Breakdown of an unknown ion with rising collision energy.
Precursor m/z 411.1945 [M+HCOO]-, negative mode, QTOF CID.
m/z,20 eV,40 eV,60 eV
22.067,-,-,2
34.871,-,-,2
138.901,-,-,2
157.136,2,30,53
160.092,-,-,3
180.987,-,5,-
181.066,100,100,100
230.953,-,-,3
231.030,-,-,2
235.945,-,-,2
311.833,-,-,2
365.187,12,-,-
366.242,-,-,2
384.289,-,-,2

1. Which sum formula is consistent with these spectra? C22H26N2O3
2. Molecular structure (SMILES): CCN(CC(=O)NC(C)(C)C)C(=O)C1c2ccccc2Oc2ccccc21
